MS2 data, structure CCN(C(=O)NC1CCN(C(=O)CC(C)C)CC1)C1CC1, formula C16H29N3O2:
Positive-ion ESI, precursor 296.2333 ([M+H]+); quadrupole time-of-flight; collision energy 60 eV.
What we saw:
86.0978 = 100 = C5H12N+, 84.0822 = 59 = C5H10N+, 127.0876 = 23 = C6H11N2O+,
84.0455 = 10 = C4H6NO+, 82.0670 = 8 = C5H8N+, 112.0768 = 3 = C6H10NO+,
126.0923 = 3 = C7H12NO+
Collision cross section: 173.7
